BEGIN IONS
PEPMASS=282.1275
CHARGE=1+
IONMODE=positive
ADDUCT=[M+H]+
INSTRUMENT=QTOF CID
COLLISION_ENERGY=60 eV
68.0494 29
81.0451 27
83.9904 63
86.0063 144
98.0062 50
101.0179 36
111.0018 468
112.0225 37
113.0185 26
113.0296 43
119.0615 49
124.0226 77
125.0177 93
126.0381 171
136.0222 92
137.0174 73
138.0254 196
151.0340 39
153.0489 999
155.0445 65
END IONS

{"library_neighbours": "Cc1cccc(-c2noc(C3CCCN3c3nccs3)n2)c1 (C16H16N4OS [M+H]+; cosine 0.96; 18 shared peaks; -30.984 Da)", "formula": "C13H19N3O2S", "fragments": "153.0489 C7H9N2S+, 138.0254 C6H6N2S+, 126.0381 C6H8NS+, 111.0018 C4H3N2S+, 86.0063 C3H4NS+", "smiles": "n1ccsc1N1CCCC1C(=O)NC1CCOCC1"}
